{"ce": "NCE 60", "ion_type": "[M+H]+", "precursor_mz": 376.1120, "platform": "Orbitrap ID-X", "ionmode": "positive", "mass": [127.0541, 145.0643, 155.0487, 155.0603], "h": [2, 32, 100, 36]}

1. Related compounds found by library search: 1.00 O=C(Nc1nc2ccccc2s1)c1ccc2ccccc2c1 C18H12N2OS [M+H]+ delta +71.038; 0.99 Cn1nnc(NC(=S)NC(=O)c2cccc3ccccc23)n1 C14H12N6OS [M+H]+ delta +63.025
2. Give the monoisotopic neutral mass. 375.1041
3. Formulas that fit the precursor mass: C10H19F6N3O3S (-1.1 ppm), C21H17N3O2S (+1.5 ppm), C13H21N5O4S2 (+3.3 ppm), C11H24ClFN5O2PS (-3.6 ppm), C13H21F4N3OS2 (-4.0 ppm); 61 CHNOPSFCl formulas within 5 ppm
4. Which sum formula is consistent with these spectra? C21H17N3O2S
5. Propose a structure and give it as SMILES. O=C(NCCNC(=O)c1cccc2ccccc12)c1nc2ccccc2s1
